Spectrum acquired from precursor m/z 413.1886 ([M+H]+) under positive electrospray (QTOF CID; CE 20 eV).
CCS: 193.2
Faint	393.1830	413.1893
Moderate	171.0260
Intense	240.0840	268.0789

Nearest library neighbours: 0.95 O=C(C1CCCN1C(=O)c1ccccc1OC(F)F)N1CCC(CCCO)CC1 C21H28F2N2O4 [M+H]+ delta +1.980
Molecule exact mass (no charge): 412.1810
Anyone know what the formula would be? C20H26F2N2O5
Structure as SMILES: COCC1(O)CCN(C(=O)C2CCCN2C(=O)c2ccccc2OC(F)F)CC1
